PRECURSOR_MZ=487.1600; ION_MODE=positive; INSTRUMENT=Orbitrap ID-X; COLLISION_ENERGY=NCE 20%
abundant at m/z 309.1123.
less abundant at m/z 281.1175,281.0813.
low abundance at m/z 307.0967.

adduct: [M+H-H2O]+
formula: C25H28O11
precursor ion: C25H27O10+
fragments: 309.1123 C19H17O4+, 281.1175 C18H17O3+, 281.0813 C17H13O4+
class: Phenylpropanoids and polyketides / 2-arylbenzofuran flavonoids
np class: Shikimates and Phenylpropanoids / Lignans
smiles: COc1cc(C(O)CCOC2OC(CO)C(O)C(O)C2O)cc2cc(-c3ccc4c(c3)OCO4)oc12
